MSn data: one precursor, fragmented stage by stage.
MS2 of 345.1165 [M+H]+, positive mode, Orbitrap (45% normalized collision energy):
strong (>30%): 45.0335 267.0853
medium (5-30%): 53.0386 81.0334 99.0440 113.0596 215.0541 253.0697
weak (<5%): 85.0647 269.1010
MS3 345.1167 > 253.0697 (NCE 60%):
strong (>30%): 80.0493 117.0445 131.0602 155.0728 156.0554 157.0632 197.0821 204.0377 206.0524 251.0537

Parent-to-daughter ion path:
C14H16F3N4O3+ -(C3H8O3)-> C11H8F3N4+
1. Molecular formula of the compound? C14H15F3N4O3
2. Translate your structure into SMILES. COCC1(C(=O)O)CCN(c2nccn3nc(C(F)(F)F)cc23)C1
